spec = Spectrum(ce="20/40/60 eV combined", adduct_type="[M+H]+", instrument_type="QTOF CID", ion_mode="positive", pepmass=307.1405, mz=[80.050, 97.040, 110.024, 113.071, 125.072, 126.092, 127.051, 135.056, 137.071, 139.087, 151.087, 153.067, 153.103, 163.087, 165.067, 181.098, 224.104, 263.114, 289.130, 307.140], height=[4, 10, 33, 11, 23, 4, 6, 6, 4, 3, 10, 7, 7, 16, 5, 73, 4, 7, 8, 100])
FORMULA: C14H18N4O4
SMILES: CCn1cc(OC2COCC2NC(=O)c2nocc2C)cn1
